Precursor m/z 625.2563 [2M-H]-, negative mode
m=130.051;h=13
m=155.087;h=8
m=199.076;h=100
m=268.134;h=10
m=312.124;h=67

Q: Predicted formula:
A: C18H19NO4
Q: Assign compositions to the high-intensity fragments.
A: 312.124 C18H18NO4-; 268.134 C17H18NO2-; 155.087 C12H11-; 130.051 C5H8NO3-
Q: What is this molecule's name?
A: 4-[3-(naphthalen-2-yl)propanoyl]morpholine-3-carboxylic acid
Q: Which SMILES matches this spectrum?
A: O=C(O)C1COCCN1C(=O)CCc1ccc2ccccc2c1
Q: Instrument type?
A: Bruker timsTOF Pro 2
Q: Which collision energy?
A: 40 eV
Q: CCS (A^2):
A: 238.9
